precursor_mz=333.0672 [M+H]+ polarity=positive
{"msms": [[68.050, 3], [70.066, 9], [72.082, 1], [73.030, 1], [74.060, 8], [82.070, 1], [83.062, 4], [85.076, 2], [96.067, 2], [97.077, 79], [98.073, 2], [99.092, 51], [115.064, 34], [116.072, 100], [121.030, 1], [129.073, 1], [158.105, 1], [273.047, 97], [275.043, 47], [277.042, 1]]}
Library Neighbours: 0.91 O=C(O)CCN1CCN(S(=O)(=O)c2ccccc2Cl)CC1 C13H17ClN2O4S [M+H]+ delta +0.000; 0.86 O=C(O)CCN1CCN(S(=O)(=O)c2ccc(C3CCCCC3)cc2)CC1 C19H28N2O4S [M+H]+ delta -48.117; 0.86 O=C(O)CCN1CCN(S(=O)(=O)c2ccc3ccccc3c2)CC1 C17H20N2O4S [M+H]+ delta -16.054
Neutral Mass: 332.0598
Formula: C13H17ClN2O4S
Fragments: 273.047 C11H14ClN2O2S+, 116.072 C5H10NO2+, 115.064 C5H9NO2+, 99.092 C5H11N2+, 97.077 C5H9N2+
Neutral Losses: C2H4O2 (acetic acid) to 273.047
Groups: carboxylic acid; tertiary amine; sulfonamide; benzene ring; piperazine; aryl chloride
Smiles: O=C(O)CCN1CCN(S(=O)(=O)c2ccc(Cl)cc2)CC1
Name: 3-[4-(4-chlorobenzenesulfonyl)piperazin-1-yl]propanoic acid
Instrument: Bruker timsTOF Pro 2
Collision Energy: 40 eV
Ccs: 176.7
